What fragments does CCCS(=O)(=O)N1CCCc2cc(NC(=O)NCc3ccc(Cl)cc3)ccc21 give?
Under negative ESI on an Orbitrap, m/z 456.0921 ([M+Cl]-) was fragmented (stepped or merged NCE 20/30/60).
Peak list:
{456.0915 : 26; 420.1144 : 8 = C20H23ClN3O3S-; 107.0167 : 100 = C3H7O2S-; 63.9622 : 44 = O2S-}
